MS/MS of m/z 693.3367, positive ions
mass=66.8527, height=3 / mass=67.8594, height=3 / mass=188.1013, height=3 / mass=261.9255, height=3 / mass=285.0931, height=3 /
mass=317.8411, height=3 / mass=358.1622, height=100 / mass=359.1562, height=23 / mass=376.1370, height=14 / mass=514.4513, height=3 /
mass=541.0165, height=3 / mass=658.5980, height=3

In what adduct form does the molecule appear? [2M+Na]+
Monoisotopic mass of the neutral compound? 335.1746
Elemental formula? C19H21N5O
Which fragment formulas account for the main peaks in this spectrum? 358.1622 C19H21N5NaO+
Instrument: Bruker timsTOF Pro 2
Collision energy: 40 eV
